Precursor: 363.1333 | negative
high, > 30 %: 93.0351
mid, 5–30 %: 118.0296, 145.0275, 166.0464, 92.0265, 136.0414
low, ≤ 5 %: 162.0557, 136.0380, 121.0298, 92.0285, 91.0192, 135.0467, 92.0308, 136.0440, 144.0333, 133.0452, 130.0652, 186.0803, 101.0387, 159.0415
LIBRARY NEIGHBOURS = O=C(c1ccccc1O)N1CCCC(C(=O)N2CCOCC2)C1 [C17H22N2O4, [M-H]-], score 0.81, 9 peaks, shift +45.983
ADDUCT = [M-H]-
FORMULA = C19H19F3N2O2
GROUPS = amide, phenol, tertiary amine, benzene ring, piperazine, trifluoromethyl
SMILES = O=C(c1ccccc1O)N1CCN(Cc2ccc(C(F)(F)F)cc2)CC1
INSTRUMENT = Bruker timsTOF Pro 2
COLLISION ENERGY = 60 eV
CCS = 190.5
